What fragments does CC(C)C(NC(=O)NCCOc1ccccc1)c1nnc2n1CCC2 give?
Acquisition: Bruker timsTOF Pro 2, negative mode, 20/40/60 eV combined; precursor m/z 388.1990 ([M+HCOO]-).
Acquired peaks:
  93.0353  100 = C6H5O-
  342.1938  25 = C18H24N5O2-
  248.1527  18 = C12H18N5O-
  388.1983  2
Ion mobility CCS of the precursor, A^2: 198.4
